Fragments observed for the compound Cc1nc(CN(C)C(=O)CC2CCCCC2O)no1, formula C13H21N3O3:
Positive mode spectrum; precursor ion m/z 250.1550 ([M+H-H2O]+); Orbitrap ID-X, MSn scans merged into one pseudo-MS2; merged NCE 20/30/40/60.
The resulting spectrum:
128.081|100; 250.155|56; 44.049|42; 95.085|38; 67.054|25; 81.069|21; 79.054|9; 123.080|9; 55.054|8; 86.071|7; 93.070|4
